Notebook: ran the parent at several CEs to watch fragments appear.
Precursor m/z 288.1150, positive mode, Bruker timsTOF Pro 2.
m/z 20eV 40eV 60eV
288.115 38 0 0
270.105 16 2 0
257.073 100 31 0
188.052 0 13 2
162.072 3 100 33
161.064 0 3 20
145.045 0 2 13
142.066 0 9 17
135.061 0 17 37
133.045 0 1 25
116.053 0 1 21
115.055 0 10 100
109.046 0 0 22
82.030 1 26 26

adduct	[M+H]+
formula	C15H14FN3O2
smiles	CNC(=O)c1cnc(C=Cc2ccc(C)c(F)c2)[nH]c1=O
